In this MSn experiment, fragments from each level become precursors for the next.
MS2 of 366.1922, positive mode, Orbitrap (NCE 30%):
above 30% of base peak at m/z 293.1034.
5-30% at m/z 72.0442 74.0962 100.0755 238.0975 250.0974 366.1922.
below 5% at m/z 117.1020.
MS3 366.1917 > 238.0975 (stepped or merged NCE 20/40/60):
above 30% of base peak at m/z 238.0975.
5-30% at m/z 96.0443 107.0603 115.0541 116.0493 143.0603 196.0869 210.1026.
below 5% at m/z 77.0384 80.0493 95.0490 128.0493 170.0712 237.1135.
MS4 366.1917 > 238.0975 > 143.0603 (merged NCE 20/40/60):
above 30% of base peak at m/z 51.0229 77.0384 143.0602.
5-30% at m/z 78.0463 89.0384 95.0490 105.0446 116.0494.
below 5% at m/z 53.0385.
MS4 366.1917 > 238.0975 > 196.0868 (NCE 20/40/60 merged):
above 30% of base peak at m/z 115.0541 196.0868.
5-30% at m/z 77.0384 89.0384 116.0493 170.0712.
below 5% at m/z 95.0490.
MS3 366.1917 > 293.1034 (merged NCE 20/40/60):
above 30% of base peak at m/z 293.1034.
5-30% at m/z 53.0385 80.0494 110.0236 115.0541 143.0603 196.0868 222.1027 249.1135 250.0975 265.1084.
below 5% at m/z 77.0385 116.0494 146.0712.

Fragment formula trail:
C20H24N5O2+ -(C6H12N2O)-> C14H12N3O+ -(C2H2O)-> C12H10N3+
C20H24N5O2+ -(C4H11N)-> C16H13N4O2+
Determine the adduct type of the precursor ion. [M+H]+
Based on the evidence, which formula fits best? C20H23N5O2
Suggested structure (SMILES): CCN(CC)C(=O)N1CCc2nc3cc(-c4ccccc4)[nH]n3c(=O)c2C1
